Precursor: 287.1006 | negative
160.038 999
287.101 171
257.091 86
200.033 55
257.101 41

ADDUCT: [M-H]-
FORMULA: C13H15F3N2O2
FRAGMENTS: 257.101 C13H14F3NO-; 257.091 C12H12F3N2O-; 200.033 C9H5F3NO-; 160.038 C7H5F3N-
SMILES: O=C(CN1CCOCC1)Nc1cccc(C(F)(F)F)c1
INSTRUMENT: Bruker timsTOF Pro 2
COLLISION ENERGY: 40 eV
CCS: 175.8
